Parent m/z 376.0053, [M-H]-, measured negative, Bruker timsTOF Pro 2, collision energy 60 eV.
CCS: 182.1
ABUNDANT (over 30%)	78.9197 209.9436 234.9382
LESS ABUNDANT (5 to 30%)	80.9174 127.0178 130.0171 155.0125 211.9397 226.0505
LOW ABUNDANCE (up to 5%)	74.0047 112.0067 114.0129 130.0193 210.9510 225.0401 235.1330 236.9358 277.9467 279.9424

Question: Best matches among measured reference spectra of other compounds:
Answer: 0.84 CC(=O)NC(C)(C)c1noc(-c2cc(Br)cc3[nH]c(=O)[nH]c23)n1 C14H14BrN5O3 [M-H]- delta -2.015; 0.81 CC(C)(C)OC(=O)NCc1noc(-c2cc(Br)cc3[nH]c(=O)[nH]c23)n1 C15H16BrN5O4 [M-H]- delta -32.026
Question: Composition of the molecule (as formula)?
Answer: C14H12BrN5O3
Question: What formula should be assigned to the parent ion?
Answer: C14H11BrN5O3-
Question: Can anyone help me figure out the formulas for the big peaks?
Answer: 130.0193 C7H2N2O-; 78.9197 Br-
Question: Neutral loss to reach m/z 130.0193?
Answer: C7H9BrN3O2
Question: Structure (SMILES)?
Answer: O=C1CCC(c2noc(-c3cc(Br)cc4[nH]c(=O)[nH]c34)n2)CN1
Question: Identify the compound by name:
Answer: 6-bromo-4-[3-(6-oxopiperidin-3-yl)-1,2,4-oxadiazol-5-yl]-2,3-dihydro-1H-1,3-benzodiazol-2-one
